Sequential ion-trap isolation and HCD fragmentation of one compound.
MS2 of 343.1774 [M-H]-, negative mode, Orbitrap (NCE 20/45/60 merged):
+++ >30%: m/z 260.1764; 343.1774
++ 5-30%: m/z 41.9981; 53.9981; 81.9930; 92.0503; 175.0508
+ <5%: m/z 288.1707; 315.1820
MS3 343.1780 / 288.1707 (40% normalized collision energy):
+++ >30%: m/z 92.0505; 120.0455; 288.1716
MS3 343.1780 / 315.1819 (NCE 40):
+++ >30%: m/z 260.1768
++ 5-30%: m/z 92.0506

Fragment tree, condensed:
C18H23N4O3-, minus C2HNO gives C16H22N3O2-
C18H23N4O3-, minus CO gives C17H23N4O2-
1. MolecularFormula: C18H24N4O3
2. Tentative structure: CN1CCC(CCNC(=O)c2ccc3c(c2)NC(=O)CNC3=O)CC1
3. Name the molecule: N-[2-(1-methylpiperidin-4-yl)ethyl]-2,5-dioxo-2,3,4,5-tetrahydro-1H-1,4-benzodiazepine-8-carboxamide
